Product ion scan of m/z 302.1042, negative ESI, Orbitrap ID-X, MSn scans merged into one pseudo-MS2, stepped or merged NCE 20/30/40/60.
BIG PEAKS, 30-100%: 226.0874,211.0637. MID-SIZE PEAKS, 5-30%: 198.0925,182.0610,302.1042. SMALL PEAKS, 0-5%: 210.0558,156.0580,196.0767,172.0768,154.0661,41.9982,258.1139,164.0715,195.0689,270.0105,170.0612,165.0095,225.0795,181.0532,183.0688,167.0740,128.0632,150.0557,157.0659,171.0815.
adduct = [M-H]-
formula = C16H17NO5
precursor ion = C16H16NO5-
smiles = COc1ccc(C)cc1C(=O)NCc1cc(C(=O)O)c(C)o1
